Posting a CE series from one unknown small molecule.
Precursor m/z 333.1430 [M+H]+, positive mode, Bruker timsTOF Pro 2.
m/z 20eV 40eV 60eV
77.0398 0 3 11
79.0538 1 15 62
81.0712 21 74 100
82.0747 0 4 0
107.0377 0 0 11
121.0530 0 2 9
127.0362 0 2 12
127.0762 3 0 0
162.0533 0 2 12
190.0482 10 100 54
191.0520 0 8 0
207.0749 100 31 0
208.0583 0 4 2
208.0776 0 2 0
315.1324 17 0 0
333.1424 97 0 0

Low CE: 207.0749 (C8H10F3N2O+) most intense. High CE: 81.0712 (C6H9+) most intense.
Formula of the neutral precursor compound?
C15H19F3N2O3
Inferred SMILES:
c1ccc(CNC(=O)C2CCC(O)CC2)nc1OCC(F)(F)F
